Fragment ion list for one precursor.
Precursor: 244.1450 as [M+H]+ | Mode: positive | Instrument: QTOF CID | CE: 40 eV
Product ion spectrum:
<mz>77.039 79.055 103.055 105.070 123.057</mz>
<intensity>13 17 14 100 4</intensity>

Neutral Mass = 243.1372
Precursor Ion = C14H18N3O+
Fragments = 123.057 C6H7N2O+; 105.070 C8H9+; 103.055 C8H7+; 79.055 C6H7+; 77.039 C6H5+
Diagnostic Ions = 77.039 = phenyl
Formula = C14H17N3O
Rdbe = 8
Groups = amide; benzene ring; pyrazole
Name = 4,5-dimethyl-N-[(4-methylphenyl)methyl]-1H-pyrazole-3-carboxamide
Smiles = Cc1ccc(CNC(=O)c2n[nH]c(C)c2C)cc1
